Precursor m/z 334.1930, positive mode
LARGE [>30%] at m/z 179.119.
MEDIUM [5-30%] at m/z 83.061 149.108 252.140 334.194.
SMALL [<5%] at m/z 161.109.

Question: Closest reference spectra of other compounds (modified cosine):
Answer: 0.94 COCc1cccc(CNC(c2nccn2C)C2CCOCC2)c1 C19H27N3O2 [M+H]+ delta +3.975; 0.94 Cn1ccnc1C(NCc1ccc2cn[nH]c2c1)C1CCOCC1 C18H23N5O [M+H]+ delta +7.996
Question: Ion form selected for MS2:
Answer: [M+H]+
Question: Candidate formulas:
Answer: C18H24FN3O2 (+1.4 ppm), C21H23N3O (+4.8 ppm), C13H27N5O3S (+6.8 ppm); 25 CHNOPSFCl formulas within 10 ppm
Question: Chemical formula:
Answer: C18H24FN3O2
Question: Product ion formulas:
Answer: 252.140 C14H19FNO2+, 83.061 C4H7N2+
Question: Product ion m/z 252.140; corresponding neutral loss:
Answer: C4H6N2
Question: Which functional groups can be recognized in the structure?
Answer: methoxy, secondary amine, benzene ring, imidazole, aryl fluoride
Question: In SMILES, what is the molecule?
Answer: COc1cccc(CNC(c2nccn2C)C2CCOCC2)c1F
Question: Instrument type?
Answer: Bruker timsTOF Pro 2
Question: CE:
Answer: 20 eV
Question: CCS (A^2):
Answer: 175.2
